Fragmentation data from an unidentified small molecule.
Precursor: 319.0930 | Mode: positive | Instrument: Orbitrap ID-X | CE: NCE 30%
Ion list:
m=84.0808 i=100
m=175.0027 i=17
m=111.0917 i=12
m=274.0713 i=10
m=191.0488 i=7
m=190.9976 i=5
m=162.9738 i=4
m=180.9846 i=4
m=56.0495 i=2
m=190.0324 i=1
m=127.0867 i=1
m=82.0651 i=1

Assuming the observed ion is [M+H]+, M is 319.0930 - 1.0073 = 318.0857 Da.
Note: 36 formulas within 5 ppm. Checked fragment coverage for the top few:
C8H20ClN4O5P -0.8 ppm, 90%
C10H17F3N2O4S -1.2 ppm, 87%
C15H14N2O6 +1.7 ppm, 90%
C13H16F2N2O3S +2.4 ppm, 98%
C8H12ClFN10O -3.4 ppm, 83%
Highest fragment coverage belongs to C13H16F2N2O3S, which deviates by +2.4 ppm and has RDBE 6.
Proposed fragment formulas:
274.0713 C12H14F2NO2S+, loss of formamide (or NH3 + CO) (CH3NO)
191.0488 C6H11N2O3S+, loss of C7H6F2
190.9976 C7H5F2O2S+, loss of C6H12N2O
175.0027 C7H5F2OS+, loss of C6H12N2O2
111.0917 C6H11N2+, loss of C7H6F2O3S
84.0808 C5H10N+, loss of C8H7F2NO3S
Which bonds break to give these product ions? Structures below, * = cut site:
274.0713 *CCCCC(*)NS(=O)(=O)c1cc(F)c(C)cc1F
191.0488 *S(=O)(=O)NC1CCCCNC1=O
190.9976 *S(=O)(=O)c1cc(F)c(C)cc1F
Formula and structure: C13H16F2N2O3S; Cc1cc(F)c(S(=O)(=O)NC2CCCCNC2=O)cc1F
